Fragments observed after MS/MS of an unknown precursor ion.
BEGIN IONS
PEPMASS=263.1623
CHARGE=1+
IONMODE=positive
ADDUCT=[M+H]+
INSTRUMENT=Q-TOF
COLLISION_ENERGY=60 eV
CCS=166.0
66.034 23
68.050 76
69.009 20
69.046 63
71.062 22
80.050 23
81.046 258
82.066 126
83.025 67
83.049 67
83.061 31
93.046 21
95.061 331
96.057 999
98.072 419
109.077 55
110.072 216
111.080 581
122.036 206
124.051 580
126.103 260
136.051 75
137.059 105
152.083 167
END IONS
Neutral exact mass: 262.1542. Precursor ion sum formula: C12H19N6O+. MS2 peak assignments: 126.103 C6H12N3+, 124.051 C5H6N3O+, 122.036 C5H4N3O+, 110.072 C5H8N3+, 98.072 C4H8N3+, 96.057 C4H6N3+, 95.061 C5H7N2+, 81.046 C4H5N2+. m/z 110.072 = C5H8N3+. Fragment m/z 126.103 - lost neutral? C6H7N3O. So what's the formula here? C12H18N6O. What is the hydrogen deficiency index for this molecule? 7. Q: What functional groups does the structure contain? urea; pyrazole. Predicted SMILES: CCc1cc(NC(=O)NCc2c[nH]nc2C)n(C)n1.
